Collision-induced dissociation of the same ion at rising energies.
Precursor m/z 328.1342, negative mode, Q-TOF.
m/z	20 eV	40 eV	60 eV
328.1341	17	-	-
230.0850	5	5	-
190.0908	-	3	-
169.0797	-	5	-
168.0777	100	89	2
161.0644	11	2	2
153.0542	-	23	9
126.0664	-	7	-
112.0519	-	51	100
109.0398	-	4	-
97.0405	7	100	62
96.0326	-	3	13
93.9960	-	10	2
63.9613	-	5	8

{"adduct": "[M-H]-", "formula": "C14H23N3O4S", "smiles": "Cc1cc(NC(=O)CN(C)S(=O)(=O)CC2CCCCC2)no1"}
